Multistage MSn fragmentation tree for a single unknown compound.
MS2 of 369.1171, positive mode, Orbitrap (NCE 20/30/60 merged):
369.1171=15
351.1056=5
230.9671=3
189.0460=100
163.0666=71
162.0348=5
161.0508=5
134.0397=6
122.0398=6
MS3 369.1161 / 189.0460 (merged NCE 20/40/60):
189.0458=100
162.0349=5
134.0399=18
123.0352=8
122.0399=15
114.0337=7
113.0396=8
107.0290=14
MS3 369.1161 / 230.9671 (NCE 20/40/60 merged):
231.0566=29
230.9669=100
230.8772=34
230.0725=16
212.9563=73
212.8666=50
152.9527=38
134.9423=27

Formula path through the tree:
C19H15F2N4O2+, minus C9H9FN2O gives C10H6FN2O+
- What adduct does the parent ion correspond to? [M+H]+
- Identify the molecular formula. C19H14F2N4O2
- Give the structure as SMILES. c1(C(=O)Nc2ccc(F)c(NC(=O)C=C)c2)cnn(-c2ccccc2F)c1
